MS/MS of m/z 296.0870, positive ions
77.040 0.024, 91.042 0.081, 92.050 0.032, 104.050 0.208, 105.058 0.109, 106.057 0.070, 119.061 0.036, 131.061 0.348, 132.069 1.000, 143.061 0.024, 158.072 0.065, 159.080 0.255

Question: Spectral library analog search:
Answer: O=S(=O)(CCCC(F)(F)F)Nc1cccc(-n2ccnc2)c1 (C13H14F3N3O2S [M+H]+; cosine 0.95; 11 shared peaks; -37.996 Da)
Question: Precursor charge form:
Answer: [M+H]+
Question: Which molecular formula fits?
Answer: C13H14FN3O2S
Question: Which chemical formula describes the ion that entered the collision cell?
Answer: C13H15FN3O2S+
Question: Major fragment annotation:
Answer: 92.050 C6H6N+
Question: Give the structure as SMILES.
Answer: O=S(=O)(CC1(F)CC1)Nc1cccc(-n2ccnc2)c1
Question: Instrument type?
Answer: Bruker timsTOF Pro 2
Question: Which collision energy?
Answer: 60 eV
Question: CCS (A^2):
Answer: 168.8
